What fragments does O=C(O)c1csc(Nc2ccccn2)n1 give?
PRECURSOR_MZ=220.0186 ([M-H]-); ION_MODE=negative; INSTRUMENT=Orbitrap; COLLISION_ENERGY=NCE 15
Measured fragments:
40.019 19
118.041 8
135.002 3
142.041 19
176.029 100 C8H6N3S-
220.019 4 C9H6N3O2S-
